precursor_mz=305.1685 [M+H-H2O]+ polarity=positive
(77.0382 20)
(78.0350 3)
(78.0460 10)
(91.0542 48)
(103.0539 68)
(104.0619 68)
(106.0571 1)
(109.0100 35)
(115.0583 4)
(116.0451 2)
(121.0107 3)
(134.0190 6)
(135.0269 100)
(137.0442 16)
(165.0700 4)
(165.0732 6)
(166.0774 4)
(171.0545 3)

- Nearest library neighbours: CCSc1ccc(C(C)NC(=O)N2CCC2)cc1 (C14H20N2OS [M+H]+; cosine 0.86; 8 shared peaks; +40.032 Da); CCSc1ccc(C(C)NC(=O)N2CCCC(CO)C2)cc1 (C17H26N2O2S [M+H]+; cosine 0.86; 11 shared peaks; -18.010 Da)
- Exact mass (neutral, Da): 322.1715
- Which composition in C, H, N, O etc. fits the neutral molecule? C17H26N2O2S
- Rings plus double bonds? 6
- Putative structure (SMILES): CCSc1ccc(C(C)NC(=O)NCC2CCC(O)C2)cc1
- MS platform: Bruker timsTOF Pro 2
- Which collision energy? 60 eV
- Collision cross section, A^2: 176.5
